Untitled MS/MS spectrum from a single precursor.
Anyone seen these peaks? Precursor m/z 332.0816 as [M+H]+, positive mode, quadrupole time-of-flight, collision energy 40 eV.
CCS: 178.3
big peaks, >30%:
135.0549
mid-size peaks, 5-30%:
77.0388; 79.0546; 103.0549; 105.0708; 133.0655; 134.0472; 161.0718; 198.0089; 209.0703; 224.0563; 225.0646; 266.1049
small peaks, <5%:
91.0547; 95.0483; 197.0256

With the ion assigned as [M+H]+, the free molecule has mass 332.0816 - 1.0073 = 331.0743.
77 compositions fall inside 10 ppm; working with C14H13N5O3S (+1.2 ppm; RDBE 11).
Fragment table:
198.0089 C5H4N5O2S+, loss of C9H10O
134.0472 C5H4N5+, loss of C9H10O3S
105.0708 C8H9+, loss of C6H5N5O3S
103.0549 C8H7+, loss of C6H7N5O3S
79.0546 C6H7+, loss of C8H7N5O3S
The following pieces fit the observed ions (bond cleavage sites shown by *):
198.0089 *S(=O)(=O)Nc1nc2ncccn2n1
134.0472 *Nc1nc2ncccn2n1
79.0546 *c1ccc(*)cc1
We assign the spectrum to 4-cyclopropoxy-N-{[1,2,4]triazolo[1,5-a]pyrimidin-2-yl}benzene-1-sulfonamide, formula C14H13N5O3S, SMILES O=S(=O)(Nc1nc2ncccn2n1)c1ccc(OC2CC2)cc1.
